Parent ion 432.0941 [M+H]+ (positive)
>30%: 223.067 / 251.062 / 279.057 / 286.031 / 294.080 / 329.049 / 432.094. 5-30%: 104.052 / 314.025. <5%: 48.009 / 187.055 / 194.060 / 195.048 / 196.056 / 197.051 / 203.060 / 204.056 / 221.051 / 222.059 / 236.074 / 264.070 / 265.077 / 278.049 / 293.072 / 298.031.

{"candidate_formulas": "C21H19ClFN3O2S (-0.5 ppm), C21H16ClF6N (-1.7 ppm), C18H20ClF2N3O3S (-3.2 ppm), C11H11F6N9O3 (-4.8 ppm); 133 CHNOPSFCl formulas within 5 ppm", "formula": "C21H19ClFN3O2S", "smiles": "c12cc(F)ccc1ncc(C(=O)N1CCSCC1)c2Nc1ccc(OC)c(Cl)c1", "instrument": "Orbitrap ID-X, MSn scans merged into one pseudo-MS2", "collision_energy": "merged NCE 20/40/45/60"}
